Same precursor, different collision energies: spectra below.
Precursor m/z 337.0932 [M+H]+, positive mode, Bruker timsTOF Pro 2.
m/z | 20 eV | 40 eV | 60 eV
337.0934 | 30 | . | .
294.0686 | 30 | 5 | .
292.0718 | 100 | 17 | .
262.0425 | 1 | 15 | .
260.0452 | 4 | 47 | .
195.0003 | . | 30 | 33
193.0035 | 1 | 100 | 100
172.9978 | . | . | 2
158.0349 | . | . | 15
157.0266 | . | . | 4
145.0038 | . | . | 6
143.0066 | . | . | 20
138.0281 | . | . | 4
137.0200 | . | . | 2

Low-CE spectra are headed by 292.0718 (C13H14ClF3NO+); high-CE spectra are headed by 193.0035 (C8H5ClF3+).
Fragmentation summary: 292.0718 C13H14ClF3NO+, 260.0452 C12H10ClF3N+, 193.0035 C8H5ClF3+
Formula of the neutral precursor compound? C14H16ClF3N2O2
Compound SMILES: COC1CC(C(N)=O)N(Cc2cc(C(F)(F)F)ccc2Cl)C1
Name: (2S,4S)-1-{[2-chloro-5-(trifluoromethyl)phenyl]methyl}-4-methoxypyrrolidine-2-carboxamide
